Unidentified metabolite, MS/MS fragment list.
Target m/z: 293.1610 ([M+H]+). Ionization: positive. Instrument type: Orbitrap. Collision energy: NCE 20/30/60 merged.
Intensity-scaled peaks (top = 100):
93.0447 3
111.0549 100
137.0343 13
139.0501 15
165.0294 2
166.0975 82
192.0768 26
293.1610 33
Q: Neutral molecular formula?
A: C14H20N4O3
Q: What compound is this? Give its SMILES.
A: CN(C)C(=O)c1cc(NC(=O)NC2(C)CCOC2)ccn1
